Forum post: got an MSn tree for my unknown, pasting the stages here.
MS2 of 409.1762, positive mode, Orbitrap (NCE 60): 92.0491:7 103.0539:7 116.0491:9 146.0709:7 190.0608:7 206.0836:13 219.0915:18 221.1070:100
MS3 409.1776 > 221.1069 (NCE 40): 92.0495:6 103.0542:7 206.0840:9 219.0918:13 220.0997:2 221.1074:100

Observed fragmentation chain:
C24H21N6O+ -(C9H8N4O)-> C15H13N2+
ADDUCT	[M+H]+
FORMULA	C24H20N6O
SMILES	O=C(NC(Cc1ccccc1)c1nc2ccccc2[nH]1)c1cc(-c2ccccn2)n[nH]1
